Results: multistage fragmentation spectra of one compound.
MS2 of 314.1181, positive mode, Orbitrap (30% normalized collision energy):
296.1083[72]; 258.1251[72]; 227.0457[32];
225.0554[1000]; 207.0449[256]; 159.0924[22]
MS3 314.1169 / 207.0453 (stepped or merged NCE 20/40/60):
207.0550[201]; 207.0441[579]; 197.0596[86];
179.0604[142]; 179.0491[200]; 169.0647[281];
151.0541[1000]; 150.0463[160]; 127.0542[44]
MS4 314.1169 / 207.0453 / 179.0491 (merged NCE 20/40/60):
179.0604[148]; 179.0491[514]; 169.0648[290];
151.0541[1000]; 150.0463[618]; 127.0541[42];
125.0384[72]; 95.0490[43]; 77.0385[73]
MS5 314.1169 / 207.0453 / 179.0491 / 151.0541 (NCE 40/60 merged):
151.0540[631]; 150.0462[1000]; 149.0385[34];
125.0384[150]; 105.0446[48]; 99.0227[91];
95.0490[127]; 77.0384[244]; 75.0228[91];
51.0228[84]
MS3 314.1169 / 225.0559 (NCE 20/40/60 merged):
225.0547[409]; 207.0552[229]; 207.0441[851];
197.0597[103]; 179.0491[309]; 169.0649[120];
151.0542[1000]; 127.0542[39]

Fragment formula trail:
C21H16NO2+, minus C7H9N gives C14H7O2+, minus CO gives C13H7O+, minus CO gives C12H7+
Ion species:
[M+H]+
Best-fit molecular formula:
C21H15NO2
Report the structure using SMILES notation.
Cc1cccc(NC(=O)c2cccc3c2C(=O)c2ccccc2-3)c1
